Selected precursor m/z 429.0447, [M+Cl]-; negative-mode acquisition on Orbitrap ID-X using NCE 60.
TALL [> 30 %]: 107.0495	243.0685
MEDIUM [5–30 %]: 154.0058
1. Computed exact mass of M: 394.0754
2. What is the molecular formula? C18H19ClN2O4S
3. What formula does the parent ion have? C18H19Cl2N2O4S-
4. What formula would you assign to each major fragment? 243.0685 C14H12ClN2-, 154.0058 C7H5ClNO-
5. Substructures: amide, aniline nitrogen, sulfonamide, benzene ring, aryl chloride
6. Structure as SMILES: Cc1cccc(OCC(=O)Nc2ccc(Cl)c(N3CCCS3(=O)=O)c2)c1
